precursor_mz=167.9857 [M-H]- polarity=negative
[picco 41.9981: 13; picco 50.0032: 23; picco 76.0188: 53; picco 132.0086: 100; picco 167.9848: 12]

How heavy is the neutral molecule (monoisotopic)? 168.9931. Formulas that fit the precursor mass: C7H4ClNO2 (-0.5 ppm), C6H4NO3P (+0.6 ppm). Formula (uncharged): C7H4ClNO2. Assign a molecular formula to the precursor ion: C7H3ClNO2-. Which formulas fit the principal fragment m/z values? 132.0086 C7H2NO2-; 41.9981 CNO-. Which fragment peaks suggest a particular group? 41.9981 = cyanate. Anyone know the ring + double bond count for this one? 6. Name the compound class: Benzoxazoles / Benzoxazolones. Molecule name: chlorzoxazone. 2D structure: O=c1[nH]c2cc(Cl)ccc2o1. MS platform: Orbitrap ID-X. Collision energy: 60% (normalized).
